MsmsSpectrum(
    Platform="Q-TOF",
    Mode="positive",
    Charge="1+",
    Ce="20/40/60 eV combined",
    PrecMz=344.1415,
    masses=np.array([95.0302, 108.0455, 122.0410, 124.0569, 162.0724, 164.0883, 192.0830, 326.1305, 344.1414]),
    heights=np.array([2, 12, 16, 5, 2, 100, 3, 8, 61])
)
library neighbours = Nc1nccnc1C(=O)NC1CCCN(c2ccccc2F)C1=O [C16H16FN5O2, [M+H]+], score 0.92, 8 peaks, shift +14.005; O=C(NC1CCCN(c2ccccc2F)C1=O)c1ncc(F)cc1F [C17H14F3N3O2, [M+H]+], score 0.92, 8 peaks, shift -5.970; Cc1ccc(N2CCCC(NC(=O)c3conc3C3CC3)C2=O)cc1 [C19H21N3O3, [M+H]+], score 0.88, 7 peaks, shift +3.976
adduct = [M+H]+
neutral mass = 343.1332
formula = C18H18FN3O3
fragments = 326.1305 C18H17FN3O2+; 164.0883 C10H11FN+; 124.0569 C7H7FN+; 122.0410 C7H5FN+
neutral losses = H2O (water) to 326.1305
groups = amide; lactam; methoxy; benzene ring; pyridine; aryl fluoride
smiles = c1(C(=O)NC2CCCN(c3ccccc3F)C2=O)cc(OC)ccn1
